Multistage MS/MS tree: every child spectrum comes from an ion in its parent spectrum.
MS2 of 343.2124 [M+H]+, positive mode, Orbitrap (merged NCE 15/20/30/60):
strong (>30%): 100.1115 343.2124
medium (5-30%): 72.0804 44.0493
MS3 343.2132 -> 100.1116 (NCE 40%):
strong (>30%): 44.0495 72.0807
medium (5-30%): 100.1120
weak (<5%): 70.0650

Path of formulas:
C19H27N4O2+ -(C13H13N3O2)-> C6H14N+
Formula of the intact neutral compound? C19H26N4O2. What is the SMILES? c12ccccc1n1c(C(=O)OCC)c(C)nc1n2CCN(CC)CC.
